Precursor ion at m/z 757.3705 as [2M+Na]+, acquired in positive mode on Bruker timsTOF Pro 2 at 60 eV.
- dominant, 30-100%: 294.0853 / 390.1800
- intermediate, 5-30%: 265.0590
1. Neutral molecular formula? C21H25N3O3
2. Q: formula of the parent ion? C42H50N6NaO6+
3. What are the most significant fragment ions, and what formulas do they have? 390.1800 C21H25N3NaO3+, 294.0853 C14H13N3NaO3+, 265.0590 C13H10N2NaO3+
4. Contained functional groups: amide; benzene ring; pyrimidine
5. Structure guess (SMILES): CC1(C)CN(C(=O)Cn2c(=O)ccn(Cc3ccccc3)c2=O)C1C1CC1
6. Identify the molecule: 1-benzyl-3-[2-(2-cyclopropyl-3,3-dimethylazetidin-1-yl)-2-oxoethyl]-1,2,3,4-tetrahydropyrimidine-2,4-dione
